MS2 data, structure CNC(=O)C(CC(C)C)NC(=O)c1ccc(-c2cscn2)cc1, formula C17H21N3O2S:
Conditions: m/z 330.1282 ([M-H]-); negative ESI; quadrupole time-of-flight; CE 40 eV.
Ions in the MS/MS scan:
82.065 33 C5H8N-
112.028 732 C4H4N2O2-
141.102 23 C7H13N2O-
160.023 999 C9H6NS-
169.098 397 C8H13N2O2-
171.016 28 C10H5NS-
172.023 106 C10H6NS-
172.030 24
198.025 218 C11H6N2S-
199.032 143 C11H7N2S-
214.021 38 C11H6N2OS-
228.036 27 C12H8N2OS-
244.079 70 C14H14NOS-
255.096 32 C15H15N2S-
273.059 31 C13H11N3O2S-
273.109 25
285.104 80 C16H17N2OS-
299.084 39 C16H15N2O2S-
330.127 23 C17H20N3O2S-
Collision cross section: 189.9
